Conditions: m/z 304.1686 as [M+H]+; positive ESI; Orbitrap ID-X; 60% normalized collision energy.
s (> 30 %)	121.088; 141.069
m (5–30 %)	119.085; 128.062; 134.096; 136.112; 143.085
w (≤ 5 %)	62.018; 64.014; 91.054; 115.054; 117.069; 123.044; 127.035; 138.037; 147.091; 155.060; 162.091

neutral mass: 303.1623
candidate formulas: C16H21F4N (+1.0 ppm), C10H23F2N3O5 (+2.5 ppm), C21H21NO (-3.3 ppm), C14H26NO4P (+4.5 ppm); 10 CHNOPSFCl formulas within 5 ppm
formula: C21H21NO
rdbe: 12
smiles: Cc1cc(C)c(NC(=O)Cc2cccc3ccccc23)c(C)c1
name: N-mesityl-2-(1-naphthyl)acetamide
